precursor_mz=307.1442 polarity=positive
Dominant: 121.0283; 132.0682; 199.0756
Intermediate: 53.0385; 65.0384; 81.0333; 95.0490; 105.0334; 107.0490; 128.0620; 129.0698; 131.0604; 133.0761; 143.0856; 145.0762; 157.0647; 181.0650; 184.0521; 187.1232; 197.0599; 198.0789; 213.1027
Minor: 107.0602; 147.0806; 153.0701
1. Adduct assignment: [M+H]+
2. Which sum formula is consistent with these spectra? C19H18N2O2
3. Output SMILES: Nc1ccccc1NC1=C2C(=O)c3ccccc3OC2CCC1
4. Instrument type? Orbitrap ID-X
5. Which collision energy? 60% (normalized)
